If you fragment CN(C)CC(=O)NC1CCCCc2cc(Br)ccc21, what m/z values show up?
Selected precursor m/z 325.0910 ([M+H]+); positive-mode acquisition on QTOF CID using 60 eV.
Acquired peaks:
129.070 (100%) = C10H9+ | 128.063 (18%) = C10H8+ | 144.094 (9%) = C11H12+ | 127.055 (5%) | 143.086 (5%) = C11H11+
